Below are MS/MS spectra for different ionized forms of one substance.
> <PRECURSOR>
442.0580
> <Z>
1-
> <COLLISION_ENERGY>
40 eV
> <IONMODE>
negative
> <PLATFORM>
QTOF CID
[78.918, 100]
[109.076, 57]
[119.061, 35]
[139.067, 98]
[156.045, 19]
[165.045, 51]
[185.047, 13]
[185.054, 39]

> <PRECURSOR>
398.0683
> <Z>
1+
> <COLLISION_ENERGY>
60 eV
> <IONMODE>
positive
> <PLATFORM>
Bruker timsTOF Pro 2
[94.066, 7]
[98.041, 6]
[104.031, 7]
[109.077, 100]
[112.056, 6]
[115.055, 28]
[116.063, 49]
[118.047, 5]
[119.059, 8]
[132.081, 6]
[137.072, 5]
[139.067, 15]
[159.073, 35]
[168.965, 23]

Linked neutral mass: 397.0598 from 442.0580 as [M+HCOO]-, 397.0610 from 398.0683 as [M+H]+
FORMULA	C17H18BrF2N3O
FRAGMENTS	from the [M+HCOO]- precursor, 185.054 C8H7F2N2O-, 139.067 C7H8FN2-, 119.061 C7H7N2-, 109.076 C6H9N2-, 78.918 Br-
SMILES	Cc1nn(C(F)F)c(C)c1CC(=O)NC1CC1c1ccccc1Br
